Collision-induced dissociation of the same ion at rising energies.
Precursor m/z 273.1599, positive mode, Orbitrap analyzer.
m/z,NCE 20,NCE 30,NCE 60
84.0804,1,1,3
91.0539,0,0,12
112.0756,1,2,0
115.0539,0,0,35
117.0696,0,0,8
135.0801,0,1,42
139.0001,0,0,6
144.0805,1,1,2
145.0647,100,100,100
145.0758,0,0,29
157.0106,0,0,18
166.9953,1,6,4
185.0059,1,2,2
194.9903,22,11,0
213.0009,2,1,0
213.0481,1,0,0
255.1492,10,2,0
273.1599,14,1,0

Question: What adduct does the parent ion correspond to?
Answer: [M+H]+
Question: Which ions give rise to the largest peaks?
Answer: 145.0758 C9H9N2+, 145.0647 C10H9O+, 115.0539 C9H7+, 91.0539 C7H7+
Question: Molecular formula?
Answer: C16H20N2O2
Question: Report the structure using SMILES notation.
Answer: O=C(NC1CCCCNC1=O)c1ccc2c(c1)CCC2
